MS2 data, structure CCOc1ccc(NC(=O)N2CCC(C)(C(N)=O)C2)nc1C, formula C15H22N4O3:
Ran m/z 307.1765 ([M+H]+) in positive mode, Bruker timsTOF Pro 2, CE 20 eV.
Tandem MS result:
strong [>30%]: m/z 179.082 [C9H11N2O2+],129.103 [C6H13N2O+]
medium [5-30%]: m/z 307.177 [C15H23N4O3+],112.076 [C6H10NO+]
weak [<5%]: m/z 84.081 [C5H10N+],151.050 [C7H7N2O2+]
